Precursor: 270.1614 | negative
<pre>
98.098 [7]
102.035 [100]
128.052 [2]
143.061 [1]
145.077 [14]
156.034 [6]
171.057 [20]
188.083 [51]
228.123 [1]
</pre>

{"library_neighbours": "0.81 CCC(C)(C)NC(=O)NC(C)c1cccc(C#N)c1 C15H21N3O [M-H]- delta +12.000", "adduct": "[M-H]-", "candidate_formulas": "C8H23ClFN7 (-0.3 ppm), C16H21N3O (+0.8 ppm), C11H21F4N3 (+5.6 ppm); 8 CHNOPSFCl formulas within 10 ppm", "formula": "C16H21N3O", "fragments": "188.083 C10H10N3O-, 171.057 C10H7N2O-, 156.034 C9H4N2O-, 145.077 C9H9N2-, 102.035 C7H4N-, 98.098 C6H12N-", "smiles": "C=CCC(CC)NC(=O)NC(C)c1cccc(C#N)c1", "instrument": "Bruker timsTOF Pro 2", "collision_energy": "stepped 20/40/60 eV", "ccs": "170.8"}
